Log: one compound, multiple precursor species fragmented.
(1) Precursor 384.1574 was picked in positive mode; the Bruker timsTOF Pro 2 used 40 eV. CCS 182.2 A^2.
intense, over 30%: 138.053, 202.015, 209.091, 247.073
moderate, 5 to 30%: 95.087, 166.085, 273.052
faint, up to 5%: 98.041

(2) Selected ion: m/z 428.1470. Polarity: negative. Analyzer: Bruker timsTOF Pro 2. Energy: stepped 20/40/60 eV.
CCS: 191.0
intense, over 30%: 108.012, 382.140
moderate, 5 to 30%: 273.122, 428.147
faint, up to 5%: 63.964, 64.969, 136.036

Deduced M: 383.1501 from 384.1574 as [M+H]+; 383.1488 from 428.1470 as [M+HCOO]-.
{"formula": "C15H24F3N3O3S", "fragments": "from the [M+HCOO]- precursor, 382.140 C15H23F3N3O3S-, 273.122 C13H16F3N2O-, 108.012 C2H6NO2S-, 64.969 HO2S-, 63.964 O2S-", "smiles": "CN(C)S(=O)(=O)C1CN(C(=O)NCC2=CCCCC2)CC1C(F)(F)F", "name": "(3S,4S)-N-[(cyclohex-1-en-1-yl)methyl]-3-(dimethylsulfamoyl)-4-(trifluoromethyl)pyrrolidine-1-carboxamide"}
